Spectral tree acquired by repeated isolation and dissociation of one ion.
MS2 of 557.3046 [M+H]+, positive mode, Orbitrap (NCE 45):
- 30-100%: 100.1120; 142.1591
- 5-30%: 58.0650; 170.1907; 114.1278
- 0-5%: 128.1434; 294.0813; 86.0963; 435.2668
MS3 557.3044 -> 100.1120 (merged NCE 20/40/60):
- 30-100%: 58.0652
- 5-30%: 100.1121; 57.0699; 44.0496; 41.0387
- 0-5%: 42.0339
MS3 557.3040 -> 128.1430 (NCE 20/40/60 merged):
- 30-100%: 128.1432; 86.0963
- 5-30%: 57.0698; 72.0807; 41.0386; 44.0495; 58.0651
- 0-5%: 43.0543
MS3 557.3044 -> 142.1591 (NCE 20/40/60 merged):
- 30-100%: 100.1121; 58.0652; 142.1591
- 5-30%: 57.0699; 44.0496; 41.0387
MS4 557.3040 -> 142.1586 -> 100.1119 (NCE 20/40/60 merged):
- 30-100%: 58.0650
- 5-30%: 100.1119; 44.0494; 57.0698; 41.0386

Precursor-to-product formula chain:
C31H45N2O5S+ -(C25H31NO5S)-> C6H14N+
C31H45N2O5S+ -(C23H27NO5S)-> C8H18N+
C31H45N2O5S+ -(C22H25NO5S)-> C9H20N+ -(C3H6)-> C6H14N+
FORMULA: C31H44N2O5S
CLASS: Organooxygen compounds / Carbonyl compounds
NAME: Dronedarone
SMILES: CCCCc1oc2ccc(NS(C)(=O)=O)cc2c1C(=O)c1ccc(OCCCN(CCCC)CCCC)cc1
